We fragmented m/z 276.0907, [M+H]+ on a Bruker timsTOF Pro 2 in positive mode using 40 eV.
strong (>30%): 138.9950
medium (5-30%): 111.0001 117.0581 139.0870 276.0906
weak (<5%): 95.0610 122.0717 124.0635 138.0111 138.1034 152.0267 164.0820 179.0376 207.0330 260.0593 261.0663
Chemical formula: C14H14ClN3O. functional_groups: amide, benzene ring, pyrimidine, aryl chloride. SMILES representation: CC(C)c1ncc(NC(=O)c2ccccc2Cl)cn1.
